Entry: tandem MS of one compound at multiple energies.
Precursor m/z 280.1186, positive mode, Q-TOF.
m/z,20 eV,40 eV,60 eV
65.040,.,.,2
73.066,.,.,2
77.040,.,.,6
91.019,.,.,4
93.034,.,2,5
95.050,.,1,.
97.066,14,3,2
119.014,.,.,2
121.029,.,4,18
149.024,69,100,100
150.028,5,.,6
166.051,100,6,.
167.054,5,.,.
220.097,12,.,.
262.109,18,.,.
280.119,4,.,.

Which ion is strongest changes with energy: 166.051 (C8H8NO3+) at the low end, 149.024 (C8H5O3+) at the high end.
Q: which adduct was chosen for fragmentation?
[M+H]+
Formula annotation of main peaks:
262.109 C14H16NO4+, 220.097 C12H14NO3+, 166.051 C8H8NO3+, 149.024 C8H5O3+, 121.029 C7H5O2+, 97.066 C6H9O+
What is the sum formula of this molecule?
C14H17NO5
Predicted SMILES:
C(=O)(O)CC(C)(CC)NC(=O)c1cccc2c1OCO2
